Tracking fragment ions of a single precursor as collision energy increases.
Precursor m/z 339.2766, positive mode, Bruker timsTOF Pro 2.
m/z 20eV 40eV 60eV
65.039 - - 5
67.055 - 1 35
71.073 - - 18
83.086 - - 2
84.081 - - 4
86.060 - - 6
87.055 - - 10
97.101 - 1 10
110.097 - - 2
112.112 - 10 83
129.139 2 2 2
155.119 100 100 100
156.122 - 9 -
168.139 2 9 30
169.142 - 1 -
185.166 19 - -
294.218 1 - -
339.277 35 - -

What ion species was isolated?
[M+H]+
Identify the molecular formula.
C18H34N4O2
SMILES:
CN(C)C1CCC(NC(=O)NCCNC(=O)CC2CCCCC2)C1
Give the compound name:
2-cyclohexyl-N-[2-({[(1R,3S)-3-(dimethylamino)cyclopentyl]carbamoyl}amino)ethyl]acetamide
